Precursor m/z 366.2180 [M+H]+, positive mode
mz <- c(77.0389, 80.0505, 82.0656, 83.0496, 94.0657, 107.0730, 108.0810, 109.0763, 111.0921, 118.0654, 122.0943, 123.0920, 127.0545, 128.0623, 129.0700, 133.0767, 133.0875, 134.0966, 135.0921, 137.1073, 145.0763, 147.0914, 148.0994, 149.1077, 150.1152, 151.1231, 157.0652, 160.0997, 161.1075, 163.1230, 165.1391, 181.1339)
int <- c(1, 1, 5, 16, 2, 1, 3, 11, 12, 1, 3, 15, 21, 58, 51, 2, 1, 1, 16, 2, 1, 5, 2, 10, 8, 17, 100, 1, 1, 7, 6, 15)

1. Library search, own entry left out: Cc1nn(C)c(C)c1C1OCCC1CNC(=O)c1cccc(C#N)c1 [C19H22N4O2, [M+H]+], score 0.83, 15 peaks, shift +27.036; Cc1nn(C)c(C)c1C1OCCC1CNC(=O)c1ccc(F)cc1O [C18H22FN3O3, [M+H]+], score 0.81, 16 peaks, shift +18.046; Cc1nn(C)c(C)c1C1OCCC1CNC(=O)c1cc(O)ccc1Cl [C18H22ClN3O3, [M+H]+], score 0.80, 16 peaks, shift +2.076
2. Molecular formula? C22H27N3O2
3. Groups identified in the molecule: amide, benzene ring, pyrazole
4. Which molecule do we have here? rac-N-{[(2R,3S)-2-(1,3,5-trimethyl-1H-pyrazol-4-yl)oxolan-3-yl]methyl}-7,8-dihydronaphthalene-2-carboxamide
5. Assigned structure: C1(CNC(=O)c2ccc3c(c2)CCC=C3)CCOC1c1c(C)nn(C)c1C
6. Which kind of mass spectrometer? Bruker timsTOF Pro 2
7. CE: 60 eV
8. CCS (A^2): 188.6
